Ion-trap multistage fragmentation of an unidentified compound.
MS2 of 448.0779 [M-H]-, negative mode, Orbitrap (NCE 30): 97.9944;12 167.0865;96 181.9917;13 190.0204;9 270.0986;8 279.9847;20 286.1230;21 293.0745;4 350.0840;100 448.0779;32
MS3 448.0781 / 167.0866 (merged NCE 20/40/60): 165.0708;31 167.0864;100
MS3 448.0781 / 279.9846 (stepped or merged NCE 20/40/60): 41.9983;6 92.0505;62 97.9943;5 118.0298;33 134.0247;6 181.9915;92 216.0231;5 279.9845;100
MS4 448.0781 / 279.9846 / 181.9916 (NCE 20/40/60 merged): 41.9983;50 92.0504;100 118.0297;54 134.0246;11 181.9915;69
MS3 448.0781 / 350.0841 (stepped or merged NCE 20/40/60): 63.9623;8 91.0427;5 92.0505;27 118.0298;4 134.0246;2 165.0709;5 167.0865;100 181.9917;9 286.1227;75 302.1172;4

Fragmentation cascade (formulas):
C23H18N3O3S2-, minus C10H7N3O3S2 gives C13H11-
C23H18N3O3S2-, minus C13H12 gives C10H6N3O3S2-, minus C3H2N2S gives C7H4NO3S-
C23H18N3O3S2-, minus C3H2N2S gives C20H16NO3S-
What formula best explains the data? C23H19N3O3S2
Translate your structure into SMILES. O=C(Nc1ccc(S(=O)(=O)Nc2nccs2)cc1)C(c1ccccc1)c1ccccc1
